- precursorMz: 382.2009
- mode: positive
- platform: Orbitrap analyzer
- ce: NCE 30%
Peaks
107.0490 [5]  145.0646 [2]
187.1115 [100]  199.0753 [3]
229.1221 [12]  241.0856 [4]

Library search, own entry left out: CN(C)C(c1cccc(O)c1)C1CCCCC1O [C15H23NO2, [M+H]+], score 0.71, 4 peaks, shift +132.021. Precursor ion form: [M+NH4]+. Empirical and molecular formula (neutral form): C23H24O4. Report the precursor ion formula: C23H28NO4+. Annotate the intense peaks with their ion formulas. 229.1221 C15H17O2+; 199.0753 C13H11O2+; 187.1115 C13H15O+; 107.0490 C7H7O+. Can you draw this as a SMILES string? CC(=O)Oc1ccc(C(=C2CCCCC2)c2ccc(OC(C)=O)cc2)cc1. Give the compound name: cyclofenil.
